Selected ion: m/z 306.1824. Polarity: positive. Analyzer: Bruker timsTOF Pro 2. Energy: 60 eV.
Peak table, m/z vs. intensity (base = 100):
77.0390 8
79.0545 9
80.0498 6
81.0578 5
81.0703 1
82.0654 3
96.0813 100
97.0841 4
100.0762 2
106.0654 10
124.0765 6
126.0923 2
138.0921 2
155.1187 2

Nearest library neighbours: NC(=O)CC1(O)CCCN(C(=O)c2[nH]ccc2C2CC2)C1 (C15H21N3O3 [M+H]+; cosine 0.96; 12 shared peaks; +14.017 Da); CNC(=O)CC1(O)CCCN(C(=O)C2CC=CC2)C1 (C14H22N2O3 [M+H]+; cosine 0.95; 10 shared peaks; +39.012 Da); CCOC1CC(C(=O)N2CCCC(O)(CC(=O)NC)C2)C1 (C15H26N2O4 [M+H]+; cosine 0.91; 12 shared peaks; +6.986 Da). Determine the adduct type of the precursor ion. [M+H]+. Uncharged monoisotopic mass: 305.1739. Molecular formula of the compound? C16H23N3O3. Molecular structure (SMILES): CNC(=O)CC1(O)CCCN(C(=O)c2[nH]ccc2C2CC2)C1.
